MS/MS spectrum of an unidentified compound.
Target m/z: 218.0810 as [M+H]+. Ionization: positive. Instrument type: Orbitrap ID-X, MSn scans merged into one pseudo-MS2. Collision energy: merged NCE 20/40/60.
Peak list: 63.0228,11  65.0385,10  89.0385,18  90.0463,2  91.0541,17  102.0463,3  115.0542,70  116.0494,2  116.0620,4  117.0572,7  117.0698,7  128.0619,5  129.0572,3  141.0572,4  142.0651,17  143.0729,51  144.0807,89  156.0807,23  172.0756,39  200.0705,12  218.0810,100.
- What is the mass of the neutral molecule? 217.0739
- Any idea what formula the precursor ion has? C12H12NO3+
- Predicted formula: C12H11NO3
- Which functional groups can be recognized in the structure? carboxylic acid, benzene ring, pyridine
- What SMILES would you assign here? Cc1cc(C)c2[nH]cc(C(=O)O)c(=O)c2c1
- What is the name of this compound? 6,8-Dimethyl-4-hydroxyquinoline-3-carboxylic acid
